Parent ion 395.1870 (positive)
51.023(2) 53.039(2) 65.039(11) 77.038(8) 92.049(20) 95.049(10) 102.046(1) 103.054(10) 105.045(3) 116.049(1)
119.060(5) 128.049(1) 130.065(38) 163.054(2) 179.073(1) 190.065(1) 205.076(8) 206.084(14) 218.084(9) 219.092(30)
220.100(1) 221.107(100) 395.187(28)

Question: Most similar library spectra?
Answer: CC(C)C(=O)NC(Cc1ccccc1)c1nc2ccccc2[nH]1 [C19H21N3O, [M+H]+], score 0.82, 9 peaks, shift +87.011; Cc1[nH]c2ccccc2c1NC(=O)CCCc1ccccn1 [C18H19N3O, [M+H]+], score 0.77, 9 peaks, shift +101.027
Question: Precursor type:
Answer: [M+H]+
Question: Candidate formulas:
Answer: C14H27FN6O4S (-0.3 ppm), C25H22N4O (+0.9 ppm), C12H21F3N10O2 (-1.0 ppm), C18H28F2O7 (-1.5 ppm), C24H26O5 (+4.3 ppm); 51 CHNOPSFCl formulas within 5 ppm
Question: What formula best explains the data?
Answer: C25H22N4O
Question: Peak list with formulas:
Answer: 221.107 C15H13N2+, 219.092 C15H11N2+, 130.065 C9H8N+
Question: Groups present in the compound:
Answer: amide; benzene ring; indole; imidazole
Question: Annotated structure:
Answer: O=C(Cn1ccc2ccccc21)NC(Cc1ccccc1)c1nc2ccccc2[nH]1
Question: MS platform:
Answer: Orbitrap ID-X, MSn scans merged into one pseudo-MS2
Question: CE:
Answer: merged NCE 20/40/45/60
